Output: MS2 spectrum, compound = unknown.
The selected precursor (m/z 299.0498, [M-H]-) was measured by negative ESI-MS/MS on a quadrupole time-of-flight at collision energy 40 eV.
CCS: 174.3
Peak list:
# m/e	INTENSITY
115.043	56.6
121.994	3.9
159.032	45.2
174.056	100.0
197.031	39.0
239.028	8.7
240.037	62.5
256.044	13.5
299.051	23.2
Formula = C15H12N2O3S
Smiles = COC(=O)c1ccc(Cc2nc3ccsc3c(=O)[nH]2)cc1
